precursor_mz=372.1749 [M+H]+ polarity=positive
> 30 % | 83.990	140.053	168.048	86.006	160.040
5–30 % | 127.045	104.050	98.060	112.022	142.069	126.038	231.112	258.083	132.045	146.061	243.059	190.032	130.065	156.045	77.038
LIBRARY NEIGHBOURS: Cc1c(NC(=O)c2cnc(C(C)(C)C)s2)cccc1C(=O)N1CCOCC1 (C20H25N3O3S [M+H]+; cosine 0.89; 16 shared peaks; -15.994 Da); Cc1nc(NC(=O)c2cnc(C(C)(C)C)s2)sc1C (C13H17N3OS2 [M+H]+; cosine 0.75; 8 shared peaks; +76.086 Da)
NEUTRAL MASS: 371.1667
CANDIDATE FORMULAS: C20H25N3O2S (+2.4 ppm), C25H22FNO (-2.5 ppm), C10H26FN9OS2 (-2.6 ppm); 68 CHNOPSFCl formulas within 10 ppm
FORMULA: C20H25N3O2S
RDBE: 10
GROUPS: amide; benzene ring; pyrrolidine; thiazole
SMILES: Cc1c(NC(=O)c2cnc(C(C)(C)C)s2)cccc1C(=O)N1CCCC1
NAME: 2-tert-butyl-N-[2-methyl-3-(pyrrolidine-1-carbonyl)phenyl]-1,3-thiazole-5-carboxamide
INSTRUMENT: Bruker timsTOF Pro 2
COLLISION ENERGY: 60 eV
CCS: 191.6
